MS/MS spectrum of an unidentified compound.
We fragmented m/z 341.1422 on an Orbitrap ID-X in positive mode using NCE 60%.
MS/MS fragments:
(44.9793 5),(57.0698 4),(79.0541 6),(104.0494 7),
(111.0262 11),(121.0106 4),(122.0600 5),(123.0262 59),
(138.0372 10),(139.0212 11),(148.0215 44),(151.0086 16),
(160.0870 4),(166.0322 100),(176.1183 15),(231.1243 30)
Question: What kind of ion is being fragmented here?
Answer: [M+H]+
Question: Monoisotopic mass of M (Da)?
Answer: 340.1358
Question: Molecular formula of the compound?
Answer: C18H20N4OS
Question: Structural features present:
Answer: amide, thiophene, imidazole
Question: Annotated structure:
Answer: c12ccsc1CCN(C(=O)c1ccc3nc(C(C)(C)C)cn3n1)C2
